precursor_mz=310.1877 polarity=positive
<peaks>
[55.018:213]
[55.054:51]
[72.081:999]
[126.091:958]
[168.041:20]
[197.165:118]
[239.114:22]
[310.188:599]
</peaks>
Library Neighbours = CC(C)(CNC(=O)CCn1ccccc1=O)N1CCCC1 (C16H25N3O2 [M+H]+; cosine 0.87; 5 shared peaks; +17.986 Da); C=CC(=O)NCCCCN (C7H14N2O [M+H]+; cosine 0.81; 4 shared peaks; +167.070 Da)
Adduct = [M+H]+
Formula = C14H23N5O3
Precursor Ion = C14H24N5O3+
Fragments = 197.165 C11H21N2O+, 126.091 C7H12NO+, 72.081 C4H10N+, 55.054 C4H7+, 55.018 C3H3O+
Groups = amide, tertiary amine, nitro, pyrrolidine, pyrazole
Smiles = CC(C)(CNC(=O)CCn1cc([N+](=O)[O-])cn1)N1CCCC1
Instrument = Orbitrap ID-X
Collision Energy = stepped or merged NCE 20/30/60
